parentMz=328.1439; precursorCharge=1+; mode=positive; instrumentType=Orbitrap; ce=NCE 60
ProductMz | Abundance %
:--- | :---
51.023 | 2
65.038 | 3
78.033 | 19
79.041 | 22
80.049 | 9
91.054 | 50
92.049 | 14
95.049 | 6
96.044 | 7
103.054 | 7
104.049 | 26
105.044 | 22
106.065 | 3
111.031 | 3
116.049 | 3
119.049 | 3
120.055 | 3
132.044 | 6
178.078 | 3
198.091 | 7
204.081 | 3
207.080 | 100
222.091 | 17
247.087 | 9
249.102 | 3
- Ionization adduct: [M+H]+
- Main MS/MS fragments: 207.080 C15H11O+; 104.049 C7H6N+; 91.054 C7H7+
- For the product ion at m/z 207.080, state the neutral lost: C6H7N3
- Diagnostic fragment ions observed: 91.054 = benzyl/tropylium
- Provide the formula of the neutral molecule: C21H17N3O
- Annotated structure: c1ccc(C2=NN3C(C2)c2ccccc2OC3c2cccnc2)cc1
